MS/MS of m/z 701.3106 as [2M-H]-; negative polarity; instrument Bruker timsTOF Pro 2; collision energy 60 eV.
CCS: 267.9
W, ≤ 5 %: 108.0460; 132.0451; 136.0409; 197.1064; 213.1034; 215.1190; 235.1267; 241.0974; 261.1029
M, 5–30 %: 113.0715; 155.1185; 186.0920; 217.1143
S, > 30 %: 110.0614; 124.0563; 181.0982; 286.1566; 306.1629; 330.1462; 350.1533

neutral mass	351.1594
formula	C17H22FN3O4
fragments	330.1462 C17H20N3O4-; 286.1566 C16H20N3O2-; 217.1143 C13H14FN2-; 186.0920 C12H12NO-; 181.0982 C9H13N2O2-; 155.1185 C8H15N2O-; 124.0563 C7H7FN-; 110.0614 C6H8NO-
smiles	Fc1cc(C)c(C(=O)O)cc1NC(=O)C1CCN(C(=O)N(C)C)CC1
